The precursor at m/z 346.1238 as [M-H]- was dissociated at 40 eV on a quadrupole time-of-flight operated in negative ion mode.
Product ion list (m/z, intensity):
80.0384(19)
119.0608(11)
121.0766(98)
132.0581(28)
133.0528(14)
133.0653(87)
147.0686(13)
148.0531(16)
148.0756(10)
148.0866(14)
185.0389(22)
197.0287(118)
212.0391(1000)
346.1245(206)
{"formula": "C17H21N3O3S", "groups": "sulfonamide; benzene ring; imidazole", "smiles": "CC1Cc2cc(S(=O)(=O)NCC3CCn4ccnc4C3)ccc2O1", "name": "N-({5H,6H,7H,8H-imidazo[1,2-a]pyridin-7-yl}methyl)-2-methyl-2,3-dihydro-1-benzofuran-5-sulfonamide"}
